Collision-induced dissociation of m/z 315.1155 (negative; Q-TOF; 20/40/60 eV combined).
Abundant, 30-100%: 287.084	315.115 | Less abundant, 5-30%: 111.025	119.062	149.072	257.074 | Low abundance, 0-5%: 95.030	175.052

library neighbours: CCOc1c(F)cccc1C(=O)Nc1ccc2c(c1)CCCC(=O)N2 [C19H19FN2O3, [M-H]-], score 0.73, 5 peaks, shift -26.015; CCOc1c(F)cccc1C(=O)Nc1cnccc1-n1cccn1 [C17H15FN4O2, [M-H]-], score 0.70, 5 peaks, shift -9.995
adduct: [M-H]-
neutral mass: 316.1223
candidate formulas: C10H23ClFN4O2P (-1.1 ppm), C11H25ClN2O4S (+1.3 ppm), C17H17FN2O3 (+1.4 ppm), C15H19F3N2S (+2.1 ppm), C13H21F4O2P (+3.9 ppm); 52 CHNOPSFCl formulas within 10 ppm
formula: C17H17FN2O3
precursor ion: C17H16FN2O3-
fragments: 287.084 C15H12FN2O3-, 257.074 C14H10FN2O2-, 111.025 C6H4FO-
neutral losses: C2H4 (ethylene) to 287.084
rdbe: 10
smiles: CCOc1c(F)cccc1C(=O)Nc1cnc2c(c1)COCC2
